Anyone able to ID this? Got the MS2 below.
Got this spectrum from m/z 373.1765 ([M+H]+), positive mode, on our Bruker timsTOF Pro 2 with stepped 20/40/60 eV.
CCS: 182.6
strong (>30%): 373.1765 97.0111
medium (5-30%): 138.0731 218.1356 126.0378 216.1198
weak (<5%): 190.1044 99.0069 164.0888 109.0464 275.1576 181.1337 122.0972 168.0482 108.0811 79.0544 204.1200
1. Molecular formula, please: C18H26F2N2O2S
2. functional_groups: amide; tertiary amine; piperidine; thiophene
3. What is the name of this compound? N-{6-[2-(2,2-difluoroethoxy)ethyl]-6-azaspiro[2.5]octan-1-yl}-N-[(thiophen-3-yl)methyl]acetamide
4. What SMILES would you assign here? CC(=O)N(Cc1ccsc1)C1CC12CCN(CCOCC(F)F)CC2
